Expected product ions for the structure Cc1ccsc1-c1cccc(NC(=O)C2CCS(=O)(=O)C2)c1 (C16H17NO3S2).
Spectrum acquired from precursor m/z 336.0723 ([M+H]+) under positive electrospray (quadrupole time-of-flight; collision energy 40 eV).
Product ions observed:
* 85.011, 0.28 [C4H5S+]
* 101.006, 0.12 [C4H5OS+]
* 129.001, 0.97 [C5H5O2S+]
* 129.070, 0.07
* 147.012, 0.17 [C5H7O3S+]
* 157.089, 0.05 [C11H11N+]
* 173.042, 0.19 [C11H9S+]
* 175.046, 0.13 [C10H9NS+]
* 190.070, 1.00 [C11H12NS+]
* 213.061, 0.30
* 225.061, 0.19
* 252.085, 0.28 [C16H14NS+]
